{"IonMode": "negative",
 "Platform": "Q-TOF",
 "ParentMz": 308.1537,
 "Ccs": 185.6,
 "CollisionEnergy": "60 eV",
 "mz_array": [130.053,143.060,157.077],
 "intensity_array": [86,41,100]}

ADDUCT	[M+Cl]-
NEUTRAL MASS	273.1841
FORMULA	C16H23N3O
FRAGMENTS	157.077 C10H9N2-, 143.060 C9H7N2-, 130.053 C8H6N2-
SMILES	CC1CN(CCCc2nc3ccccc3[nH]2)CC(C)O1
